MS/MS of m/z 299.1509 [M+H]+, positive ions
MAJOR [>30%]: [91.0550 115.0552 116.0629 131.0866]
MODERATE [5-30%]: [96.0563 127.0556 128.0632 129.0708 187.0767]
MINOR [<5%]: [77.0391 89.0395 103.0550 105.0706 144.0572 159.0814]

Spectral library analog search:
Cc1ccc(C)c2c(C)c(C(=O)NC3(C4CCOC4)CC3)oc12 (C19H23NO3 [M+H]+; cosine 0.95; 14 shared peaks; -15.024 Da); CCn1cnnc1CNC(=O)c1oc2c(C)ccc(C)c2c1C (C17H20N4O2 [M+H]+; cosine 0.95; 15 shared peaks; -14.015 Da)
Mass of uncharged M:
298.1430
Which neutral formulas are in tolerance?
C11H21F3N4S (-0.9 ppm), C16H18N4O2 (+2.2 ppm), C15H22O6 (+6.7 ppm); 28 CHNOPSFCl formulas within 10 ppm
Top-ranked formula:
C16H18N4O2
Which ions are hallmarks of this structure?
77.0391 = phenyl
SMILES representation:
Cc1ccc(C)c2c(C)c(C(=O)NCc3cnn(C)n3)oc12
State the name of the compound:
3,4,7-trimethyl-N-[(2-methyl-2H-1,2,3-triazol-4-yl)methyl]-1-benzofuran-2-carboxamide
Instrument:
Bruker timsTOF Pro 2
Collision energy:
60 eV
Collision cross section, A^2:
172.5
